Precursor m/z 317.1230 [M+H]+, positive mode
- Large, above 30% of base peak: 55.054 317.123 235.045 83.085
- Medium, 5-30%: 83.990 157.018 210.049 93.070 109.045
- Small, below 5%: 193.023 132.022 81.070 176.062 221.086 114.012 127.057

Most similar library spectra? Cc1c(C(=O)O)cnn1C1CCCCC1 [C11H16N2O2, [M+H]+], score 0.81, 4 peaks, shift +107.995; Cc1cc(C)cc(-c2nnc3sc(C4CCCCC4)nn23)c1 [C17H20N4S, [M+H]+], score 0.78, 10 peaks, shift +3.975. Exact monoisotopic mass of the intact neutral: 316.1158. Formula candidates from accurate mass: C16H17FN4S (-0.2 ppm), C10H16F4N4O3 (-0.4 ppm), C15H19ClF2N2O (+1.0 ppm), C13H24ClF2O2P (-4.2 ppm), C15H16N4O4 (-4.5 ppm); 27 CHNOPSFCl formulas within 5 ppm. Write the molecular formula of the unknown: C16H17FN4S. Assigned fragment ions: 235.045 C10H8FN4S+, 109.045 C7H6F+, 93.070 C7H9+, 83.085 C6H11+, 55.054 C4H7+. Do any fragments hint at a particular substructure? 109.045 = fluorobenzyl. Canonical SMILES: C(c1ccc(F)cc1)c1nnc2sc(C3CCCCC3)nn12. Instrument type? Orbitrap ID-X. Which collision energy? NCE 45%.
